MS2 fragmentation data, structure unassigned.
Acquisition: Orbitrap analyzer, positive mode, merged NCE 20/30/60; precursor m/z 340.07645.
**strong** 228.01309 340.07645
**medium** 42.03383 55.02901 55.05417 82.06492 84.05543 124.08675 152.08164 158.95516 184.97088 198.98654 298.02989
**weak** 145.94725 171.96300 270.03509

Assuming [M+H]+, subtracting the adduct gives 340.07645 - 1.0073 = 339.0692 Da for the neutral.
The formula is C13H18BrN5O (-0.9 ppm, RDBE 7).
Top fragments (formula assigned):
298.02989 C10H13BrN5O+, loss of propene (C3H6)
228.01309 C8H11BrN3+, loss of C5H8N2O
198.98654 C7H8BrN2+, loss of C6H11N3O
158.95516 C4H4BrN2+, loss of C9H15N3O
152.08164 C7H10N3O+, loss of C6H9BrN2
84.05543 C3H6N3+, loss of C10H13BrN2O
82.06492 C5H8N+, loss of C8H11BrN4O
55.05417 C4H7+, loss of C9H12BrN5O
55.02901 C2H3N2+, loss of C11H16BrN3O
Fragments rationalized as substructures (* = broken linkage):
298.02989 *c1noc(CN2CC(Cn3cc(Br)cn3)C2)n1
228.01309 *CN1CC(Cn2cc(Br)cn2)C1
198.98654 *CC(C*)Cn1cc(Br)cn1
158.95516 *Cn1cc(Br)cn1
Hence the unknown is CC(C)c1noc(CN2CC(Cn3cc(Br)cn3)C2)n1, corresponding to C13H18BrN5O.
